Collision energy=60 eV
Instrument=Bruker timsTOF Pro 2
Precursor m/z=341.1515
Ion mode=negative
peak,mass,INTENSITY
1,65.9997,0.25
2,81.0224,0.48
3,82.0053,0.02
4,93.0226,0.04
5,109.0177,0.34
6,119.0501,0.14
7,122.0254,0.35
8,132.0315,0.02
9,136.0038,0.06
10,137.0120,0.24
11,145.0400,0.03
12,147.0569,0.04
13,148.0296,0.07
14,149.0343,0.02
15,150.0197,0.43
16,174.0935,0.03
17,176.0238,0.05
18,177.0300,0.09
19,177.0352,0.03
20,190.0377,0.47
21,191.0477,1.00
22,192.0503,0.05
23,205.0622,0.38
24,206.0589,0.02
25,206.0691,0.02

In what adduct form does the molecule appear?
[M-H]-
Molecular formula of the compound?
C19H22N2O4
Assigned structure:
COc1cccc(C2CCN(C(=O)c3c[nH]c(=O)cc3OC)CC2)c1
